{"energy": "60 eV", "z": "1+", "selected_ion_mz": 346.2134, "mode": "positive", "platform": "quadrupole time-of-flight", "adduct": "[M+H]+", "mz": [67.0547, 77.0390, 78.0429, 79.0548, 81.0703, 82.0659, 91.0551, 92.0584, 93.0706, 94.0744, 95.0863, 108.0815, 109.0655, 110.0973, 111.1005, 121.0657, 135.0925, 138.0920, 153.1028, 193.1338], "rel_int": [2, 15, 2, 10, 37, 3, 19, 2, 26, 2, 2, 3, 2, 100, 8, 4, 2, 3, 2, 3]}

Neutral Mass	345.2052
Formula	C19H27N3O3
Smiles	Cc1cccc(OCC(C)NC(=O)N2CC3CCCC3(C(N)=O)C2)c1
